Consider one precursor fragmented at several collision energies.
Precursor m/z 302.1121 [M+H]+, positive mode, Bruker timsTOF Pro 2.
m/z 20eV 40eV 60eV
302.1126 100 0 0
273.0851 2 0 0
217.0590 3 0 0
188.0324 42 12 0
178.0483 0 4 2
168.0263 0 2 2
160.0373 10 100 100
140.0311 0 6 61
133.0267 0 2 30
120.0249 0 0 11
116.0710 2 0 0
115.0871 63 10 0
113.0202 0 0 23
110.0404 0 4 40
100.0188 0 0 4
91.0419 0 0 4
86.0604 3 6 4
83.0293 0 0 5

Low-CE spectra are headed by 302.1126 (C13H15F3N3O2+); high-CE spectra are headed by 160.0373 (C7H5F3N+).
Main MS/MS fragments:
188.0324 C8H5F3NO+; 160.0373 C7H5F3N+; 140.0311 C7H4F2N+; 120.0249 C7H3FN+; 115.0871 C5H11N2O+; 113.0202 C6H3F2+; 110.0404 C6H5FN+
Formula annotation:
C13H14F3N3O2
Inferred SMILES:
CC1(C(N)=O)CN(C(=O)Cc2cccc(C(F)(F)F)n2)C1
